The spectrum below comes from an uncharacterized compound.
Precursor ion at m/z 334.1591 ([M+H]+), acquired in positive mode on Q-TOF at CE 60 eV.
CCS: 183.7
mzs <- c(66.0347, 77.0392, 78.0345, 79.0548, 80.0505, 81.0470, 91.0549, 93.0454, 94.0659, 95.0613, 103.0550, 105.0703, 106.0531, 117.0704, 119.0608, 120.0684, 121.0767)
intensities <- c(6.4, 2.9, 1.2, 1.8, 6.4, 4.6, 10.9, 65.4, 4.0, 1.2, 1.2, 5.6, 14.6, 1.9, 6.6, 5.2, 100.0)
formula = C17H23N3O2S
smiles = CCC(C)c1ccc(S(=O)(=O)NC(C)c2nccnc2C)cc1
